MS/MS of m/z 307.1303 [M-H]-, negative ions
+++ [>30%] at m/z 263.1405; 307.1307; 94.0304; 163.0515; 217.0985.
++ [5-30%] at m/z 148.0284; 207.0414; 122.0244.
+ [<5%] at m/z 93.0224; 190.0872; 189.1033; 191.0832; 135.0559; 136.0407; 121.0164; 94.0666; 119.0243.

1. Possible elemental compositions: C15H20N2O5 (+1.2 ppm), C15H23ClF2O2 (+6.9 ppm), C8H20F4N6S (-9.9 ppm); 34 CHNOPSFCl formulas within 10 ppm
2. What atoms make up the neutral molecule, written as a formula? C15H20N2O5
3. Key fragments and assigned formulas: 263.1405 C14H19N2O3-; 163.0515 C8H7N2O2-; 94.0304 C5H4NO-
4. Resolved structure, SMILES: CCOC1CC(NC(=O)c2cc[nH]c(=O)c2)(C(=O)O)C1(C)C
5. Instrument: Bruker timsTOF Pro 2
6. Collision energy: 20/40/60 eV combined
7. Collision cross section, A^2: 176.2
